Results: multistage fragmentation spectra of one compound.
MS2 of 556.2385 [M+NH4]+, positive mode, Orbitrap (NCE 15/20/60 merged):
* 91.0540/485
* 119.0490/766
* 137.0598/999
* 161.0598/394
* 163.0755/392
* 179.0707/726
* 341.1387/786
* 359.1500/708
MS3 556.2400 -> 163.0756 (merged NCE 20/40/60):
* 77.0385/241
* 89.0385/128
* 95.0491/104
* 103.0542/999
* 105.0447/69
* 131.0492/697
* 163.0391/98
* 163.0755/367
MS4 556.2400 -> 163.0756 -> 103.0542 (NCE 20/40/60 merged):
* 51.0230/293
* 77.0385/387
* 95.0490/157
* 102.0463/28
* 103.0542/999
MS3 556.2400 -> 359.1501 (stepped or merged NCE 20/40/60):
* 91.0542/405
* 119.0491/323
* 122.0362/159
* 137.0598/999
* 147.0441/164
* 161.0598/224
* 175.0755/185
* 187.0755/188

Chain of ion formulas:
C26H38NO12+ -(C16H27NO10)-> C10H11O2+ -(C2H4O2)-> C8H7+
C26H38NO12+ -(C6H15NO6)-> C20H23O6+
Formula	C26H34O12
Class	Organooxygen compounds / Carbohydrates and carbohydrate conjugates
Smiles	COc1ccc(C(OC2OC(CO)C(O)C(O)C2O)C(CO)Oc2ccc(C=CCO)cc2OC)cc1O
